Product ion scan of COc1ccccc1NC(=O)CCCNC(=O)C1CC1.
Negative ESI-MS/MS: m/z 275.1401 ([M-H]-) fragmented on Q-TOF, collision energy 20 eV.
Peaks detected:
107.0384	1.00
122.0612	0.85
124.0773	0.30
152.0721	0.84
275.1401	0.08
